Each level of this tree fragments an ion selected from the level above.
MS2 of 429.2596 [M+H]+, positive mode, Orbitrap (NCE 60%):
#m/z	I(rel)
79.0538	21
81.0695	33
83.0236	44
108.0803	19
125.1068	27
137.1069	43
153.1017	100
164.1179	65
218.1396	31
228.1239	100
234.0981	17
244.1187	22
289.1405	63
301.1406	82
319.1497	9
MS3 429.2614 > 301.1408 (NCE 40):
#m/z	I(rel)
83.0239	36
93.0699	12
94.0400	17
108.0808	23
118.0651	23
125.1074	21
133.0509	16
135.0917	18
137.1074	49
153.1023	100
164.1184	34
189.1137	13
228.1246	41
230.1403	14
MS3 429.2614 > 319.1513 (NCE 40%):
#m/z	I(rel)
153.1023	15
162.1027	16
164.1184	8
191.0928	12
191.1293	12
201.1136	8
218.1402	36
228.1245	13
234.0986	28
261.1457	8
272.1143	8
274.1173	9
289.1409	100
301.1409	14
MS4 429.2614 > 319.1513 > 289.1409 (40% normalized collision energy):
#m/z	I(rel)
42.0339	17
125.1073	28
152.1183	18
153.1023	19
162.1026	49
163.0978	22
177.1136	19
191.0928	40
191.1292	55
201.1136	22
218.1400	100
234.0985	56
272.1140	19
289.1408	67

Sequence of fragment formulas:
C22H33N6O3+ -(C8H16O)-> C14H17N6O2+
- Empirical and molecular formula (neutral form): C22H32N6O3
- Compound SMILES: CCc1cc(CC)n(-c2nc3c(c(=O)n(CC(=O)C(C)(C)C)c(=O)n3C)n2C(C)C)n1
